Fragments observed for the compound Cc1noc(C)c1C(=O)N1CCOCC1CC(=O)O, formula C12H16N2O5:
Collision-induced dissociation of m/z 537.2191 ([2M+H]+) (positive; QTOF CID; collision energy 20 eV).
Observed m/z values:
strong (>30%): 269.1139
medium (5-30%): 124.0401 251.1045
CCS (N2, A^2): 211.9
